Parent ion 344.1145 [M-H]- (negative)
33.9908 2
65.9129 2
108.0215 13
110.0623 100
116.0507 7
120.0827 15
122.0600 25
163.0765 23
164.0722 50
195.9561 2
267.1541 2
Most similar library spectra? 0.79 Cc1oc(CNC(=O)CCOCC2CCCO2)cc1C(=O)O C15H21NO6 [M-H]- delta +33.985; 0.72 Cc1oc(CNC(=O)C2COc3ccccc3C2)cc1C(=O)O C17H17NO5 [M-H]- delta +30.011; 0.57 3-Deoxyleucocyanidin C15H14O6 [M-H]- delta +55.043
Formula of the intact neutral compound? C18H19NO6
Write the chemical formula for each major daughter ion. 164.0722 C9H10NO2-, 122.0600 C7H8NO-, 110.0623 C6H8NO-
Resolved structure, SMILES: COc1ccc2c(c1)OCC(C(=O)NCc1cc(C(=O)O)c(C)o1)C2
Can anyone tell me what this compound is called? 5-{[(7-methoxy-3,4-dihydro-2H-1-benzopyran-3-yl)formamido]methyl}-2-methylfuran-3-carboxylic acid
Instrument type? Bruker timsTOF Pro 2
Energy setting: 40 eV
CCS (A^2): 197.0
